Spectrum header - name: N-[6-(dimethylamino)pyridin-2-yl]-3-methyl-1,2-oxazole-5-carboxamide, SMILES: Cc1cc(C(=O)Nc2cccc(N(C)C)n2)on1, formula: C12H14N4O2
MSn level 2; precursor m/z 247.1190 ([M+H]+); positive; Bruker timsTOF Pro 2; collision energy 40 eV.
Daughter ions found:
peak_mz    rel. int.  ion
82.030     793        C4H4NO+
92.050     259        C6H6N+
93.058     340
94.066     422
106.053    523        C6H6N2+
108.069    364        C6H8N2+
121.077    1000       C7H9N2+
164.082    457        C8H10N3O+
